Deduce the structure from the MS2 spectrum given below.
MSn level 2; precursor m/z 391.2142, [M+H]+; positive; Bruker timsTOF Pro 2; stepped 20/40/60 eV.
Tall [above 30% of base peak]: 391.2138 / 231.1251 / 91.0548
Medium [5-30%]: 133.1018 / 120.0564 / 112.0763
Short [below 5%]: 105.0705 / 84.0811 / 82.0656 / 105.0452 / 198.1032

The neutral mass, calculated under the [M+H]+ assumption, is 391.2142 - 1.0073 = 390.2069 Da.
Mass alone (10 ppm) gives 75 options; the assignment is C23H26N4O2, error +3.5 ppm, RDBE 13.
Given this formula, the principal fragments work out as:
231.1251 C12H15N4O+, loss of C11H12O
133.1018 C10H13+, loss of C13H14N4O2
120.0564 C6H6N3+, loss of C17H21NO2
112.0763 C6H10NO+, loss of C17H17N3O
91.0548 C7H7+, loss of C16H20N4O2; benzyl/tropylium
84.0811 C5H10N+, loss of C18H17N3O2; tetrahydropyridinium (piperidine type)
Correct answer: CC(C)C(C(=O)N1CCC(c2nc(-c3ccccn3)no2)CC1)c1ccccc1 with formula C23H26N4O2
